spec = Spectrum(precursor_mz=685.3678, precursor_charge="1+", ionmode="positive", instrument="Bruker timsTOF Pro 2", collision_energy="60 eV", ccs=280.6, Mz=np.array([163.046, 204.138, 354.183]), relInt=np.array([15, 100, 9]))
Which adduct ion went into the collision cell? [2M+Na]+
Molecular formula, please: C18H25N3O3
Can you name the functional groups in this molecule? amide, imide, tertiary amine, urea, benzene ring, morpholine
Tentative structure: CC1COC(c2ccccc2)C(C)N1CC(=O)NC(=O)NC1CC1
